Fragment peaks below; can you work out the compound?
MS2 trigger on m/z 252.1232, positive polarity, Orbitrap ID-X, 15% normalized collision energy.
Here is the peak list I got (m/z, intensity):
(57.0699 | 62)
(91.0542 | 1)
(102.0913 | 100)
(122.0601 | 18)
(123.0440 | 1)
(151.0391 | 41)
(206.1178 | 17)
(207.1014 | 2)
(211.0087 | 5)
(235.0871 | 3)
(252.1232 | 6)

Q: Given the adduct [M+H]+, what is the neutral mass? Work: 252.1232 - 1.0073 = 251.1159 Da.
5 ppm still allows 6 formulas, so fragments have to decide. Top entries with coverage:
C13H17NO4 +0.7 ppm, 97%
C11H19F2NOS +1.5 ppm, 82%
C7H18N5O3P +4.8 ppm, 81%
The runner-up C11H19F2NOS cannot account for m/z 206.1178, which C13H17NO4 explains as C12H16NO2+.
C13H17NO4 accounts for the largest share of fragment intensity and is selected (+0.7 ppm, RDBE 6).
Major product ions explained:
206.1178 C12H16NO2+, loss of formic acid (or H2O + CO) (CH2O2)
151.0391 C8H7O3+, loss of C5H11NO
122.0601 C7H8NO+, loss of C6H10O3
102.0913 C5H12NO+, loss of C8H6O3
57.0699 C4H9+, loss of C9H9NO4; butyl cation
Which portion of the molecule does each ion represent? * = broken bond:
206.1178 *C(NC(=O)C(C)(C)C)c1ccc(O)cc1
151.0391 *C(C(=O)O)c1ccc(O)cc1
122.0601 *NC(*)c1ccc(O)cc1
102.0913 *NC(=O)C(C)(C)C
Solution: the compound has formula C13H17NO4 and SMILES CC(C)(C)C(=O)NC(C(=O)O)c1ccc(O)cc1.
